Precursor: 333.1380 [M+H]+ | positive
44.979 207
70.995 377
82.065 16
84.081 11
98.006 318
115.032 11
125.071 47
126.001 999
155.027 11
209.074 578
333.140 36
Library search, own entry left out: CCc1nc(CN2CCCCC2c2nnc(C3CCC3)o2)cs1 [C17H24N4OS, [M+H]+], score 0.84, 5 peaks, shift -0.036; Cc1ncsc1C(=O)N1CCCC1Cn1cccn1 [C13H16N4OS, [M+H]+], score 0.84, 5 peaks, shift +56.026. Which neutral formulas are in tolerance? C16H20N4O2S (+0.1 ppm), C16H26ClO3P (-0.3 ppm), C12H23ClF2N2O4 (-2.2 ppm); 33 CHNOPSFCl formulas within 5 ppm. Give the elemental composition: C16H20N4O2S. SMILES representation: Cc1cc(C)nc(OC2CCCN(C(=O)c3scnc3C)C2)n1. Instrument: Orbitrap ID-X, MSn scans merged into one pseudo-MS2. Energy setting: stepped or merged NCE 15/20/30/40/60.
